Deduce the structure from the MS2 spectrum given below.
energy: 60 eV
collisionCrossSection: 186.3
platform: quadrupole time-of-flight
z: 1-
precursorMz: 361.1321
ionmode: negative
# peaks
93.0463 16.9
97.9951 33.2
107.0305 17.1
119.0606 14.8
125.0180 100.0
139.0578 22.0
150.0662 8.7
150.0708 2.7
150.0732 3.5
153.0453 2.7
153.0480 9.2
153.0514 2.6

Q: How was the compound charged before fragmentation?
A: [M-H]-
Q: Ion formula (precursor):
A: C15H20F3N4OS-
Q: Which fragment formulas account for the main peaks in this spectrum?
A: 125.0180 C5H5N2S-; 119.0606 C7H7N2-; 93.0463 C5H5N2-
Q: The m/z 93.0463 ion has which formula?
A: C5H5N2-
Q: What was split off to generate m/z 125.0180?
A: C10H15F3N2O
Q: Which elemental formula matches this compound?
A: C15H21F3N4OS
Q: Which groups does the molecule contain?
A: tertiary amine; urea; pyrrolidine; thiazole; trifluoromethyl
Q: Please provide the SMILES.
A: O=C(NCC1CCN(CC(F)(F)F)C1)Nc1nc(C2CCC2)cs1
